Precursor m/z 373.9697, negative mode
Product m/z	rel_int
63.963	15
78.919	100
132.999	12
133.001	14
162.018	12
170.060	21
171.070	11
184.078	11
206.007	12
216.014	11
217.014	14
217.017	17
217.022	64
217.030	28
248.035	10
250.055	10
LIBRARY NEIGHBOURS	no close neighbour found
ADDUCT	[M-H]-
NEUTRAL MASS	374.9776
FORMULA	C13H14BrNO5S
SMILES	CS(=O)(=O)c1cc(C(=O)N2CCCC2C(=O)O)ccc1Br
NAME	1-(4-bromo-3-methanesulfonylbenzoyl)pyrrolidine-2-carboxylic acid
INSTRUMENT	Bruker timsTOF Pro 2
COLLISION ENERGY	40 eV
CCS	170.1
